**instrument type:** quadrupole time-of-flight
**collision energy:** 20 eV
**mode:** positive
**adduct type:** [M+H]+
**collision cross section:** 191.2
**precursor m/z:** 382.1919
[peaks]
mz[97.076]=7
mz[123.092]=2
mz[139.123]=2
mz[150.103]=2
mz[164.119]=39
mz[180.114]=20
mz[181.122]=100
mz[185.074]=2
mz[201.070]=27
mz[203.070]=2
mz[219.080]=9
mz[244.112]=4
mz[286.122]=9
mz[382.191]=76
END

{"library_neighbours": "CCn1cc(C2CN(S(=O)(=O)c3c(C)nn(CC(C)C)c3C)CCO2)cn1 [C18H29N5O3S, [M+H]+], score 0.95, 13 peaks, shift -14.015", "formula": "C17H27N5O3S", "fragments": "286.122 C12H20N3O3S+; 180.114 C9H14N3O+; 164.119 C9H14N3+", "smiles": "CCc1nn(C)c(CC)c1S(=O)(=O)N1CCOC(c2cnn(CC)c2)C1"}
